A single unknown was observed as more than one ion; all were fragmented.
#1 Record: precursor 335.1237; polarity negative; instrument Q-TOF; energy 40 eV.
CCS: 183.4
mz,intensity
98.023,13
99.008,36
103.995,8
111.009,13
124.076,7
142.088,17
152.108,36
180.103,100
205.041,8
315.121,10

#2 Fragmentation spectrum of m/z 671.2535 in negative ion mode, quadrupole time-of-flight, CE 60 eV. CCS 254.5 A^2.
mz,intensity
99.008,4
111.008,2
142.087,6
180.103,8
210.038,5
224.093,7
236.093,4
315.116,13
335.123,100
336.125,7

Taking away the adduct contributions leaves 336.1310 from 335.1237 as [M-H]-, 336.1304 from 671.2535 as [2M-H]-.
Based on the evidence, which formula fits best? C14H19F3N2O4. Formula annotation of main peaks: from the [2M-H]- precursor, 335.123 C14H18F3N2O4-; 315.116 C14H17F2N2O4-; 224.093 C11H14NO4-; 180.103 C10H14NO2-; 142.087 C7H12NO2-. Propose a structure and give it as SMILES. O=C(O)C1CCC(NC(=O)C2CC(=O)N(CC(F)(F)F)C2)CC1.
